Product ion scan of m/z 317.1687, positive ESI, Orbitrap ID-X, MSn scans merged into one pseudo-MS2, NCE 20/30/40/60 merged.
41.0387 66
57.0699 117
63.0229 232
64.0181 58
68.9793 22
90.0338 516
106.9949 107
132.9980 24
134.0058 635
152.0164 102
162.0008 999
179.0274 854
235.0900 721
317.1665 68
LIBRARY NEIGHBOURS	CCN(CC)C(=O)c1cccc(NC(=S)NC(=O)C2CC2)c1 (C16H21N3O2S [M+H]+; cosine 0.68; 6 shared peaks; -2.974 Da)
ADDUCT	[M+H]+
CANDIDATE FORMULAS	C10H26ClFN6S (+0.6 ppm), C12H23F3N2O4 (+1.4 ppm), C18H24N2OS (+1.5 ppm), C9H25ClN6O4 (-3.7 ppm); 18 CHNOPSFCl formulas within 5 ppm
FORMULA	C18H24N2OS
FRAGMENTS	235.0900 C12H15N2OS+; 179.0274 C8H7N2OS+; 162.0008 C8H4NOS+; 57.0699 C4H9+; 41.0387 C3H5+
DIAGNOSTIC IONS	57.0699 = butyl cation
RDBE	8
SMILES	CCCCSc1nc2ccccc2c(=O)n1C1CCCCC1
NAME	2-(butylsulfanyl)-3-cyclohexylquinazolin-4(3H)-one
